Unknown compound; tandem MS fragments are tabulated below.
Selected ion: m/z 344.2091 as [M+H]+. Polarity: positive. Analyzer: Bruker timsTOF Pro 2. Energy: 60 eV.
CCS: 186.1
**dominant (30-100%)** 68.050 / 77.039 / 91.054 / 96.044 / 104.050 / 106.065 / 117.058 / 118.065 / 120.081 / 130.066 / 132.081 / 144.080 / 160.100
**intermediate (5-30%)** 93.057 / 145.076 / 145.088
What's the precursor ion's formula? C18H26N5O2+
Propose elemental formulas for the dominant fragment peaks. 118.065 C8H8N+; 106.065 C7H8N+; 104.050 C7H6N+; 96.044 C5H6NO+; 77.039 C6H5+
Molecular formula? C18H25N5O2
What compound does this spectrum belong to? 2-ethyl-1-[1-(2-methoxyethyl)-1H-1,2,3-triazole-4-carbonyl]-4-phenylpiperazine
Tentative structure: CCC1CN(c2ccccc2)CCN1C(=O)c1cn(CCOC)nn1
